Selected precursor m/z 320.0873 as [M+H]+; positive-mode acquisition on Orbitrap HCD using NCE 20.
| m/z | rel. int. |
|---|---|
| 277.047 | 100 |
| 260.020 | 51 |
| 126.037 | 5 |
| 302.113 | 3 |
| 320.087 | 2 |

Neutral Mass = 319.0813
Formula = C15H17N3OS2
Precursor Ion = C15H18N3OS2+
Smiles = Cc1ccsc1C1NC(=O)c2c(sc3c2CCN(C)C3)N1
